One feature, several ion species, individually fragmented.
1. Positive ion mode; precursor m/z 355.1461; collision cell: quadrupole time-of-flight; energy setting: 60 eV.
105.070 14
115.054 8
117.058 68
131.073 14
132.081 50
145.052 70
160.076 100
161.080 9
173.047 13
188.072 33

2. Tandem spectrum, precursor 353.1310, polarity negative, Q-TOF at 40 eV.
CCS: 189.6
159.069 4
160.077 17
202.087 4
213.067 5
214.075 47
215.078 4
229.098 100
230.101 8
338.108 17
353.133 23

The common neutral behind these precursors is 354.1388 from 355.1461 as [M+H]+; 354.1383 from 353.1310 as [M-H]-.
{"formula": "C20H19FN2O3", "fragments": "from the [M-H]- precursor, 338.108 C19H15FN2O3-, 229.098 C13H13N2O2-, 214.075 C12H10N2O2-, 213.067 C12H9N2O2-, 160.077 C10H10NO-", "smiles": "CC1(C)C(=O)Nc2cc(C(=O)N3CCOc4cccc(F)c4C3)ccc21"}
